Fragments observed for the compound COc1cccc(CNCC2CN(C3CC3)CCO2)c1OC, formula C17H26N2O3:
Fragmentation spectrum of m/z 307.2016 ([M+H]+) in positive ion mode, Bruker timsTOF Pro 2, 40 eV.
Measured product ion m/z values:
{91.055, 0.10} = C7H7+|{123.081, 0.02} = C8H11O+|{135.044, 0.14} = C8H7O2+|{136.053, 1.00} = C8H8O2+|{151.076, 0.08} = C9H11O2+
